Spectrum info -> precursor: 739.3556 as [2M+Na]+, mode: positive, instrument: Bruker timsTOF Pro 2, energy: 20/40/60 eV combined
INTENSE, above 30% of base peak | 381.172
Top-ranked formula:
C19H26N4OS
Which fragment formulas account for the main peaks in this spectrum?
381.172 C19H26N4NaOS+
RDB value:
9
